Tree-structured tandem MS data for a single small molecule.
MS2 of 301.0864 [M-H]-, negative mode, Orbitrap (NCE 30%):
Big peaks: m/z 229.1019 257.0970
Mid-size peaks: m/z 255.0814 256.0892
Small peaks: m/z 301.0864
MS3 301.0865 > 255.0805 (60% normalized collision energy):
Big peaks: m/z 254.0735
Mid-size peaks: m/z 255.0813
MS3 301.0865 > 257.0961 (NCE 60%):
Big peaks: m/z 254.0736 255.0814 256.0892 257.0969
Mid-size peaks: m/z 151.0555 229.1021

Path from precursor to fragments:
C20H13O3- -(CH2O2)-> C19H11O-
C20H13O3- -(CO2)-> C19H13O-
From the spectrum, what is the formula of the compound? C20H14O3
Structural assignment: O=C(O)c1ccccc1C(=O)c1ccc2c3c(cccc13)CC2
